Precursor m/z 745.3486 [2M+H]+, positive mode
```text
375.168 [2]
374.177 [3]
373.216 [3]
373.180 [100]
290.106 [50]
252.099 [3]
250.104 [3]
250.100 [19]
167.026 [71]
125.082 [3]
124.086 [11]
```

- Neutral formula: C20H25ClN4O
- Contained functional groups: amide, benzene ring, piperidine, aryl chloride
- Output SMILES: Cc1cc(Cl)c(C(=O)N2CCCCC2c2nnc3n2CCCC3)cc1C
- MS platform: Bruker timsTOF Pro 2
- Which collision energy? 60 eV
- CCS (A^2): 277.6
